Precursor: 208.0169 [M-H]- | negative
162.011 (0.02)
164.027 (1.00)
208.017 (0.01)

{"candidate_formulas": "C9H8NO3P (0.0 ppm), C10H8ClNO2 (-0.9 ppm), C8H4FN3O3 (+2.4 ppm); 6 CHNOPSFCl formulas within 5 ppm", "formula": "C10H8ClNO2", "precursor_ion": "C10H7ClNO2-", "fragments": "164.027 C9H7ClN-", "neutral_losses": "CO2 (carbon dioxide) to 164.027", "smiles": "O=C(O)Cc1c[nH]c2ccc(Cl)cc12", "name": "5-Chloroindole-3-acetic acid", "instrument": "Orbitrap ID-X", "collision_energy": "20% (normalized)"}
